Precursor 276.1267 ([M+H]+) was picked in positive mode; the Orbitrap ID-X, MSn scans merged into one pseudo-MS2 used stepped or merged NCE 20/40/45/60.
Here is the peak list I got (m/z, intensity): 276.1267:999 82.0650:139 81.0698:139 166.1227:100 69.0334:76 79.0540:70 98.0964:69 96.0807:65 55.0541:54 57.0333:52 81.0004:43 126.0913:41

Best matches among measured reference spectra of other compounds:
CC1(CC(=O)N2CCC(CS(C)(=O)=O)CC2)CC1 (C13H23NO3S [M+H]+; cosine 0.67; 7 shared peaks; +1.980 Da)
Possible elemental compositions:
C10H15F2N5O2 (+0.2 ppm), C12H21NO4S (+1.1 ppm), C11H19FN3O2P (-1.7 ppm), C15H18ClN3 (+1.8 ppm), C13H17N5S (-3.8 ppm); 9 CHNOPSFCl formulas within 5 ppm
So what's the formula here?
C12H21NO4S
Total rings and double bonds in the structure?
3
Annotation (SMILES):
CC1(C(=O)N2CCC(CS(C)(=O)=O)CC2)COC1
